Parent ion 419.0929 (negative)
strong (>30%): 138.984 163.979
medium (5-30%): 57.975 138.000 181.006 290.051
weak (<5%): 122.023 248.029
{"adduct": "[M-H]-", "neutral_mass": "420.1016", "candidate_formulas": "C13H26Cl2N4O5S (+0.2 ppm), C20H21F5S2 (-0.7 ppm), C17H17FN6O4S (-3.4 ppm), C18H23Cl2FN2O4 (-4.1 ppm); 124 CHNOPSFCl formulas within 5 ppm", "formula": "C17H17FN6O4S", "groups": "carboxylic acid; amide; thioether; benzene ring; imidazole; pyrimidine; aryl fluoride", "smiles": "CC(=O)NC(CSc1nc2c(=O)[nH]c(N)nc2n1Cc1ccc(F)cc1)C(=O)O", "instrument": "Orbitrap ID-X", "collision_energy": "60% (normalized)"}
